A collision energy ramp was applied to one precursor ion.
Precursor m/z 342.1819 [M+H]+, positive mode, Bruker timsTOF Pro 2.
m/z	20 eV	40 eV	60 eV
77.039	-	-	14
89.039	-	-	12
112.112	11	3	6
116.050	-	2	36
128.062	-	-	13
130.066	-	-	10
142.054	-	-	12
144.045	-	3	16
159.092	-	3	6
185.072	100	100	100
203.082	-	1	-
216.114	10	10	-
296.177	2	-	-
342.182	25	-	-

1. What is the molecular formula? C19H23N3O3
2. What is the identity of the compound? 1-(N-methyl-3-methyl-1-phenyl-1H-pyrazole-4-amido)cyclohexane-1-carboxylic acid
3. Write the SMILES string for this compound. Cc1nn(-c2ccccc2)cc1C(=O)N(C)C1(C(=O)O)CCCCC1
